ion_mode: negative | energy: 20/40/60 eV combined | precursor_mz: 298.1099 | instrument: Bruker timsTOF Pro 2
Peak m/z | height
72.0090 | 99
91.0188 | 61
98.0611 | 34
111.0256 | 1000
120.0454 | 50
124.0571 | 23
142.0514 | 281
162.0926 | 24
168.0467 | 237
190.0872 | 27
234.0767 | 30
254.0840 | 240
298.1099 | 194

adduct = [M-H]-
neutral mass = 299.1169
precursor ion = C14H17FNO5-
fragments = 254.0840 C12H13FNO4-; 168.0467 C8H7FNO2-; 142.0514 C6H8NO3-; 120.0454 C7H6NO-; 111.0256 C6H4FO-; 98.0611 C5H8NO-; 91.0188 C6H3O-; 72.0090 C2H2NO2-
formula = C14H18FNO5
rdbe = 6
groups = carboxylic acid, amide, alcohol, benzene ring, aryl fluoride
name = (2S,3R)-2-[2-(2-fluorophenoxy)butanamido]-3-hydroxybutanoic acid
smiles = CCC(Oc1ccccc1F)C(=O)NC(C(=O)O)C(C)O
